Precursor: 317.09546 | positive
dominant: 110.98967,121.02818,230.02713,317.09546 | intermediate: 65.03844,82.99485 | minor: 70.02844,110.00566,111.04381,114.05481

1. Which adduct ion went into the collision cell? [M+H]+
2. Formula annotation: C16H16N2O3S
3. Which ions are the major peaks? 230.02713 C12H8NO2S+, 110.98967 C5H3OS+, 82.99485 C4H3S+
4. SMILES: O=C(Nc1ccc(C(=O)N2CCOCC2)cc1)c1cccs1
5. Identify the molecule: N-[4-(4-morpholinylcarbonyl)phenyl]-2-thiophenecarboxamide
6. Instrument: Orbitrap ID-X, MSn scans merged into one pseudo-MS2
7. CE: merged NCE 20/30/40/60
